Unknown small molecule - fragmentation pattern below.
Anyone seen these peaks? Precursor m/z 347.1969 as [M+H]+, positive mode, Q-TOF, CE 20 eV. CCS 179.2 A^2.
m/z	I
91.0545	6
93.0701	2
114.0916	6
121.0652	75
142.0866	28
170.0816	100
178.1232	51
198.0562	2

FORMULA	C19H26N2O4
SMILES	COc1ccccc1CN(C(=O)CN1CCCCC(O)C1=O)C1CC1
